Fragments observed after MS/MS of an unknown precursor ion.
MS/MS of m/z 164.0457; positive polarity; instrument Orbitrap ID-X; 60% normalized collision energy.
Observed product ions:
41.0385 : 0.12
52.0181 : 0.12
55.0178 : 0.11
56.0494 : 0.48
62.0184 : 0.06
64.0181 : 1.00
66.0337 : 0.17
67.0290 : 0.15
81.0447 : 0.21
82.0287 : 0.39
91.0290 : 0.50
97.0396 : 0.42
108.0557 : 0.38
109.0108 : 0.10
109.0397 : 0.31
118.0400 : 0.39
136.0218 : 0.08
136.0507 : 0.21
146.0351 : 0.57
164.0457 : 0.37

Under [M+H]+, neutral M equals 164.0457 - 1.0073 = 163.0384 Da.
Note: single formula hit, C7H5N3O2, err +1.5 ppm, RDBE 7 (window 5 ppm).
Fragment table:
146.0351 C7H4N3O+, loss of water (H2O)
136.0507 C6H6N3O+, loss of carbon monoxide (CO)
118.0400 C6H4N3+, loss of formic acid (or H2O + CO) (CH2O2)
Cleavage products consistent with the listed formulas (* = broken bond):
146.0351 *C(=O)c1cnn2cccnc12
118.0400 *c1cnn2cccnc12
Output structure O=C(O)c1cnn2cccnc12, formula C7H5N3O2.
